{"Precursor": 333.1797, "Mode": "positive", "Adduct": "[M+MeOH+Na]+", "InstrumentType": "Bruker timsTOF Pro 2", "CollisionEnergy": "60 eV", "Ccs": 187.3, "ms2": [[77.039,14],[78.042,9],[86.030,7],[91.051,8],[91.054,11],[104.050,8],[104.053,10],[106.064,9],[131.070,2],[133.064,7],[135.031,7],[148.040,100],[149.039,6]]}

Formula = C15H22N2O3
Smiles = CCc1occc1C(=O)N1CCNC(=O)C1CC(C)C
